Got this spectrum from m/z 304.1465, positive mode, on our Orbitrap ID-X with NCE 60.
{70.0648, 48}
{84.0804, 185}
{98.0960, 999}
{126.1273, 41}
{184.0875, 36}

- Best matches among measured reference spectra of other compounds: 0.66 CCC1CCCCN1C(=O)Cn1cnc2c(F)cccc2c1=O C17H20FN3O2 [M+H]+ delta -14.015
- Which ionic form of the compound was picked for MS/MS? [M+H]+
- Elemental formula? C18H22ClNO
- Peaks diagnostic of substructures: 84.0804 = tetrahydropyridinium (piperidine type)
- SMILES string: C(CCN1CCCCC1)Oc1ccc(Cl)c2ccccc12
- Name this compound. 4-chloro-1-naphthyl 3-(1-piperidinyl)propyl ether
